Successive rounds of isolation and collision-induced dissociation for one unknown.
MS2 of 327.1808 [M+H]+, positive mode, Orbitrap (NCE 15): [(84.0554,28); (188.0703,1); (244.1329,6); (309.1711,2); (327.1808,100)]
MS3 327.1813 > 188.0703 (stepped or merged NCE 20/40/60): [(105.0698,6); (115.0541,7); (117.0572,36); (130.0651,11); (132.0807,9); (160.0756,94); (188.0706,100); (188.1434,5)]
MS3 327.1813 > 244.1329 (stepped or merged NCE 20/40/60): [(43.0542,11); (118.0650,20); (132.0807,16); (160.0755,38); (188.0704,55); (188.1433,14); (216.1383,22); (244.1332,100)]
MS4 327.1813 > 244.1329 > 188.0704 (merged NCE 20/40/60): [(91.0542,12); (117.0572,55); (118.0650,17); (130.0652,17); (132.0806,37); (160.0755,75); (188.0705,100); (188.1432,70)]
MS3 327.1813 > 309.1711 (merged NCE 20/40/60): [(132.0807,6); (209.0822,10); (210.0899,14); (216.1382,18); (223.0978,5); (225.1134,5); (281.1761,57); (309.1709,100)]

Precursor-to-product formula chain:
C18H23N4O2+ -(C7H13N3)-> C11H10NO2+
C18H23N4O2+ -(C3H5N3)-> C15H18NO2+ -(C4H8)-> C11H10NO2+
C18H23N4O2+ -(H2O)-> C18H21N4O+
{"formula": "C18H22N4O2", "smiles": "CC(C)CCn1ccc2c(OCC(=O)Nc3ncc[nH]3)cccc21"}
